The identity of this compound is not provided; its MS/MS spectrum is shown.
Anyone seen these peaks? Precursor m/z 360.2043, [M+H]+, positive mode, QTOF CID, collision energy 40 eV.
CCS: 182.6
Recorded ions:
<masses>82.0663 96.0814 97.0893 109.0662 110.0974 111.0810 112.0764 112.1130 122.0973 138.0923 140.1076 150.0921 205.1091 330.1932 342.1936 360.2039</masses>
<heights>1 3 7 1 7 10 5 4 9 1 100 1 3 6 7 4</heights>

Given [M+H]+, one obtains M = 360.2043 - 1.0073 = 359.1970 Da.
Formula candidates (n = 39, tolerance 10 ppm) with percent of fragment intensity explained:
C16H30N3O4P -1.0 ppm, 100%
C18H25N5O3 +3.6 ppm, 100%
C18H33NO2S2 +4.9 ppm, 100%
C12H26N9O2P +6.4 ppm, 100%
C17H29NO7 +7.3 ppm, 100%
Peak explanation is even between C18H25N5O3 and C17H29NO7. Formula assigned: C18H25N5O3 (+3.6 ppm, RDBE 9).
Reading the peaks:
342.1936 C18H24N5O2+, loss of water (H2O)
140.1076 C8H14NO+, loss of C10H12N4O2
122.0973 C8H12N+, loss of C10H14N4O3
111.0810 C7H11O+, loss of C11H15N5O2
97.0893 C6H11N+, loss of C12H15N4O3
Fragment-to-structure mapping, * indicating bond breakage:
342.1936 *CCC1C(*)CCCN1CC(=O)N1CCN(c2oc(C)nc2C#N)CC1
140.1076 *CN1CCCC2OCCC21
111.0810 *CCCC1OCCC1*
Confirmed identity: 5-(4-{2-[(3aR,7aR)-octahydrofuro[3,2-b]pyridin-4-yl]acetyl}piperazin-1-yl)-2-methyl-1,3-oxazole-4-carbonitrile, C18H25N5O3, Cc1nc(C#N)c(N2CCN(C(=O)CN3CCCC4OCCC43)CC2)o1
